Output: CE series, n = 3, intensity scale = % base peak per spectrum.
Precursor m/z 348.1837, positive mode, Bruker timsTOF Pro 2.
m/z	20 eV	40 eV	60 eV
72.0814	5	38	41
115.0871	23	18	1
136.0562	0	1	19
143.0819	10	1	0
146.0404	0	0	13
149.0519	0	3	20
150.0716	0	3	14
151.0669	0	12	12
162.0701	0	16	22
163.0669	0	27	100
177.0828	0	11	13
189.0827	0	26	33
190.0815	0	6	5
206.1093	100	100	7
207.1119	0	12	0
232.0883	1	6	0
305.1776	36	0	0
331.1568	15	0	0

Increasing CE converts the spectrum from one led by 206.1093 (C11H13FN3+) to one led by 163.0669 (C9H8FN2+).
ADDUCT	[M+H]+
FORMULA	C17H22FN5O2
SMILES	O=C(N)NC(CCC)C(=O)N1CCN(c2cccc(F)c2C#N)CC1
